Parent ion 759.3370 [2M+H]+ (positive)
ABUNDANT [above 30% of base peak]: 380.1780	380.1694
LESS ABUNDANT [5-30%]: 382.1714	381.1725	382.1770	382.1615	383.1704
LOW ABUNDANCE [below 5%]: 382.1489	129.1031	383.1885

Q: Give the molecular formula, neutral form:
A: C19H26ClN3O3
Q: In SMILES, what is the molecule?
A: NC(=O)C1CCN(C(=O)NCC2(c3cccc(Cl)c3)CCOCC2)CC1
Q: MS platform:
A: Bruker timsTOF Pro 2
Q: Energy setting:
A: 20 eV
